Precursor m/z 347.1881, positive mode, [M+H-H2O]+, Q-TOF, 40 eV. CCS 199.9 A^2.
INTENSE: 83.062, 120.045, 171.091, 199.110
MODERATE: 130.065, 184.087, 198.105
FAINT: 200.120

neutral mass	364.1899
formula	C21H24N4O2
name	(2S,3S)-2-(1-methyl-1H-imidazol-2-yl)-N-{[3-methyl-4-(pyridin-3-yloxy)phenyl]methyl}oxolan-3-amine
smiles	Cc1cc(CNC2CCOC2c2nccn2C)ccc1Oc1cccnc1
